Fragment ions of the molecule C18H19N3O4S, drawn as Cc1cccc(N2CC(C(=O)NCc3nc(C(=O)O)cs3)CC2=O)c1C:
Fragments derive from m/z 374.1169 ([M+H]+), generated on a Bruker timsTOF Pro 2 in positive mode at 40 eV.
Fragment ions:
strong (>30%): 134.0970 [C9H12N+]
medium (5-30%): 141.0130 [C5H5N2OS+] 146.0605 [C9H8NO+] 188.1074 [C12H14NO+] 223.0181
weak (<5%): 105.0705 [C8H9+] 141.9964 [C5H4NO2S+] 160.0761 [C10H10NO+] 160.1122 [C11H14N+] 186.0920 [C12H12NO+] 229.0797 257.0751
